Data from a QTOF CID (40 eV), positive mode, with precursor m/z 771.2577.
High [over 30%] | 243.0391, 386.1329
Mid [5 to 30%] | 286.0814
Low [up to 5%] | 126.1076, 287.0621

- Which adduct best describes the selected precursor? [2M+H]+
- What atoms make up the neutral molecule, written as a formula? C17H18F3N3O4
